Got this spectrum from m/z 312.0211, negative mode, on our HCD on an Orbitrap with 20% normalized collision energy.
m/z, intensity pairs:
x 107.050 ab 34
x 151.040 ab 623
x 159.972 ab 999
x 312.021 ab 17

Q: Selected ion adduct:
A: [M-H]-
Q: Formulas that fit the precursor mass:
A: C9H16Cl2F3NOS (+0.6 ppm), C11H12N3O4PS (-0.8 ppm), C14H13Cl2NO3 (+3.6 ppm), C9H13ClFN3O4S (-5.0 ppm); 41 CHNOPSFCl formulas within 5 ppm
Q: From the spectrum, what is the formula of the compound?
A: C14H13Cl2NO3
Q: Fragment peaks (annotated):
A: 159.972 C6H4Cl2N-; 151.040 C8H7O3-; 107.050 C7H7O-
Q: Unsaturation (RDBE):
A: 8
Q: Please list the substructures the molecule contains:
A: carboxylic acid; amide; benzene ring; aryl chloride
Q: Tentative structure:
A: O=C(O)C1CC=CCC1C(=O)Nc1cc(Cl)ccc1Cl
